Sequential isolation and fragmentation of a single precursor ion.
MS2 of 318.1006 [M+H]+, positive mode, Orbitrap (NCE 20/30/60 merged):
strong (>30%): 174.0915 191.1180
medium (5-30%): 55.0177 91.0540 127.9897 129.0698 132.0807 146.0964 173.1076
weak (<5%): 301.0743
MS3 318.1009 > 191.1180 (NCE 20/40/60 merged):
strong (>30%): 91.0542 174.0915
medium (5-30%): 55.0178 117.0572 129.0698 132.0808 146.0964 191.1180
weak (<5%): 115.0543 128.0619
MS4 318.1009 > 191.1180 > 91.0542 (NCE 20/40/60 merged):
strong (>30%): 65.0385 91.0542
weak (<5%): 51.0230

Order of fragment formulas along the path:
C16H17ClN3O2+ -(C5H2ClNO)-> C11H15N2O+ -(C4H8N2O)-> C7H7+
Composition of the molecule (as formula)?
C16H16ClN3O2
Assigned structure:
c1(C(=O)NC2CCC(=O)NC2c2ccccc2)cc(Cl)c[nH]1
